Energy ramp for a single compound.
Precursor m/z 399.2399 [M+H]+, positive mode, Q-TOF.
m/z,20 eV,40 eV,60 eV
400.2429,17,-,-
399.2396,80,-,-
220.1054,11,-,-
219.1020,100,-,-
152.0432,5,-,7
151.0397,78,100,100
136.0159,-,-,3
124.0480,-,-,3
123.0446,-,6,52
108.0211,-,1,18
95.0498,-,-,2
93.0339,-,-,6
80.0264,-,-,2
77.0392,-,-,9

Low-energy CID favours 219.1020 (C13H15O3+), whereas high-energy CID favours 151.0397 (C8H7O3+).
- Note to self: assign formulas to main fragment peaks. 219.1020 C13H15O3+; 151.0397 C8H7O3+; 123.0446 C7H7O2+
- Chemical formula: C22H30N4O3
- Compound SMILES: CCc1nc(C2CCN(C(=O)c3ccc(OC4CCCC4)c(OC)c3)CC2)n[nH]1
